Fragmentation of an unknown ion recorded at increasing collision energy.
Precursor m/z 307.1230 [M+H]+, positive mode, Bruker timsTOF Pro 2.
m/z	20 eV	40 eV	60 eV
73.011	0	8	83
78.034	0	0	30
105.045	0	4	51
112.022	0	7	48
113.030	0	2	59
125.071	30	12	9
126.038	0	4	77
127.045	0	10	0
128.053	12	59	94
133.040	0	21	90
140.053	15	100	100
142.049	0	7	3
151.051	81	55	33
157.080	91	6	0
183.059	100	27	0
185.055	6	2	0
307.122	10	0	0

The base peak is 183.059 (C8H11N2OS+) when the collision energy is low and 140.053 (C7H10NS+) when it is high.
Formula: C14H18N4O2S
Smiles: Cc1cnc(C(C)CNC(=O)Nc2c[nH]c(=O)c(C)c2)s1
Name: 3-[2-(5-methyl-1,3-thiazol-2-yl)propyl]-1-(5-methyl-6-oxo-1,6-dihydropyridin-3-yl)urea
